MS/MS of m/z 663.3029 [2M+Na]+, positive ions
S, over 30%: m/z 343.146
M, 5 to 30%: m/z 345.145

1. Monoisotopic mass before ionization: 320.1558
2. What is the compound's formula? C17H24N2O2S
3. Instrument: Bruker timsTOF Pro 2
4. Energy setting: 40 eV
5. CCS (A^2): 255.3
